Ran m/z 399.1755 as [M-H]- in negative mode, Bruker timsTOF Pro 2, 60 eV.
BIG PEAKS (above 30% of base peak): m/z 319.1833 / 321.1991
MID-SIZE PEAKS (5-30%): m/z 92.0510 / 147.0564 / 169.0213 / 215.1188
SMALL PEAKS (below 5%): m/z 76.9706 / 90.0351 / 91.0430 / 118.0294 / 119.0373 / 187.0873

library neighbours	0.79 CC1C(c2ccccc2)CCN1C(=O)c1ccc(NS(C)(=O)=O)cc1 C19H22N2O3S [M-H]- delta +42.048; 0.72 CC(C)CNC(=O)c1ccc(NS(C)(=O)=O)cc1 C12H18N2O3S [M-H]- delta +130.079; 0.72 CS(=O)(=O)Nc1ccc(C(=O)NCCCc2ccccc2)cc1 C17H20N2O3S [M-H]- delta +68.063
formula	C22H28N2O3S
fragments	321.1991 C21H25N2O-, 215.1188 C13H15N2O-, 169.0213 C7H7NO2S-, 147.0564 C8H7N2O-, 92.0510 C6H6N-
smiles	Cc1ccc(CCC2CCN(C(=O)c3ccc(NS(C)(=O)=O)cc3)CC2)cc1
name	N-(4-{4-[2-(4-methylphenyl)ethyl]piperidine-1-carbonyl}phenyl)methanesulfonamide
